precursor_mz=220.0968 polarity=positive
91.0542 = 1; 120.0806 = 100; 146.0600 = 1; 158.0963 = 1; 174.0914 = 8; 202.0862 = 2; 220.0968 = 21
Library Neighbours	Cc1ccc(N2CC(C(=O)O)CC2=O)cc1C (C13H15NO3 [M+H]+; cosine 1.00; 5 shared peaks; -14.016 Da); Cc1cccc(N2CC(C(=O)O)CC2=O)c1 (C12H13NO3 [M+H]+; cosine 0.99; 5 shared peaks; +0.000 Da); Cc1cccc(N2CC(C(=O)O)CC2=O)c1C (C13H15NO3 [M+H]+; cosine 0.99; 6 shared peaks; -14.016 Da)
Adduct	[M+H]+
Formula	C12H13NO3
Neutral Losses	CH2O2 (formic acid (or H2O + CO)) to 174.0914
Groups	carboxylic acid; lactam; benzene ring
Smiles	N1(c2ccccc2C)CC(C(=O)O)CC1=O
Instrument	Orbitrap ID-X
Collision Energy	NCE 30
